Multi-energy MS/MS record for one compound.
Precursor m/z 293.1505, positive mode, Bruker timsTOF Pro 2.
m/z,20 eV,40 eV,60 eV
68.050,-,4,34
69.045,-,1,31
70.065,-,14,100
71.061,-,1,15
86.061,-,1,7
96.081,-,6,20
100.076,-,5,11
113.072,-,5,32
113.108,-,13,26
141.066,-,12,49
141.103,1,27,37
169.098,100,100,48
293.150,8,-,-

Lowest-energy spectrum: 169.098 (C8H13N2O2+) on top. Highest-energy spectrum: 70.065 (C4H8N+) on top.
{"adduct": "[M+H]+", "fragments": "169.098 C8H13N2O2+; 141.103 C7H13N2O+; 141.066 C6H9N2O2+; 113.108 C6H13N2+; 113.072 C5H9N2O+; 100.076 C5H10NO+; 96.081 C6H10N+; 71.061 C3H7N2+", "formula": "C15H20N2O4", "smiles": "CCN1CCN(CCOc2cccc(OC)c2)C(=O)C1=O"}
